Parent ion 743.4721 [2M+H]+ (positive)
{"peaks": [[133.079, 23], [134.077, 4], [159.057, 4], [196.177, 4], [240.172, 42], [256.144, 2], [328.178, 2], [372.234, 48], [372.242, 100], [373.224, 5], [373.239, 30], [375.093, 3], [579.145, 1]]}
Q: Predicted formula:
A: C20H29N5O2
Q: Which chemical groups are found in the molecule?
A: amide; tertiary amine; pyridine; imidazole
Q: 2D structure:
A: Cc1ccn2c(C(=O)NC3CCC(CNC(=O)CCN(C)C)C3)cnc2c1
Q: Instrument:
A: Bruker timsTOF Pro 2
Q: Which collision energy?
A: 60 eV
Q: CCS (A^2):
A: 279.7
